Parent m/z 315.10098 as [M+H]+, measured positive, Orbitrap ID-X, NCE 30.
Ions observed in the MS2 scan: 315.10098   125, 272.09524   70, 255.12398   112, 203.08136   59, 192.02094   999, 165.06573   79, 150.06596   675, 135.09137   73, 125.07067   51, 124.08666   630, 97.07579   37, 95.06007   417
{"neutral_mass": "314.0934", "precursor_ion": "C16H16ClN4O+", "fragments": "192.02094 C10H7ClNO+; 150.06596 C7H8N3O+; 124.08666 C6H10N3+", "formula": "C16H15ClN4O", "rdbe": "11", "groups": "amide; benzene ring; indole; pyrazole; aryl chloride", "smiles": "Cc1cc(Cl)cc2cc(C(=O)N3Cc4cnn(C)c4C3)[nH]c12"}
